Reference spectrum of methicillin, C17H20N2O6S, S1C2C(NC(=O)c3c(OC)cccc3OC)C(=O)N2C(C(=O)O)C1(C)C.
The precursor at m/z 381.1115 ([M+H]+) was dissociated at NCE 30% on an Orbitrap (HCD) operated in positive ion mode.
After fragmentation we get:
strong (>30%): 165.0544 [C9H9O3+]
medium (5-30%): 222.0760 [C11H12NO4+]
weak (<5%): 205.0969 [C11H13N2O2+]
